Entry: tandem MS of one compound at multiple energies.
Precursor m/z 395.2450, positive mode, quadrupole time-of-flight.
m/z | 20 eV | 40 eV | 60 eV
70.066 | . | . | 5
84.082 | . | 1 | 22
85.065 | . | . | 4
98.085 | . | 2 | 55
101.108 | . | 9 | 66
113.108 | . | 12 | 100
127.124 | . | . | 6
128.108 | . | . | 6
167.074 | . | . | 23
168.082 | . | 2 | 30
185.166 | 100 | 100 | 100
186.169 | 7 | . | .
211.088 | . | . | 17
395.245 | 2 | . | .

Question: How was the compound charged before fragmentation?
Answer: [M+H]+
Question: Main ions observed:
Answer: 211.088 C13H11N2O+; 185.166 C10H21N2O+; 168.082 C12H10N+; 167.074 C12H9N+; 113.108 C6H13N2+; 101.108 C5H13N2+; 98.085 C5H10N2+; 84.082 C5H10N+
Question: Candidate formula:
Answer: C23H30N4O2
Question: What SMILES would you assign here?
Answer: CC1CN(C2CCOCC2)CCN1C(=O)NCc1cccc(-c2cccnc2)c1
